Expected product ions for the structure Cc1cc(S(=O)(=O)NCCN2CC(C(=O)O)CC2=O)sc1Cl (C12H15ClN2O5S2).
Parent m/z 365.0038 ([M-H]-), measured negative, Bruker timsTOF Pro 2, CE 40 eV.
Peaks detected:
97.010 24 C5H5S-
110.024 42 C5H4NO2-
119.061 24 C7H7N2-
125.017 61
130.973 50 C5H4ClS-
138.026 67
153.050 52
169.044 27
173.969 66 C5H4NO2S2-
209.945 272 C5H5ClNO2S2-
217.010 31 C7H9N2O2S2-
252.988 999 C7H10ClN2O2S2-
CCS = 184.2
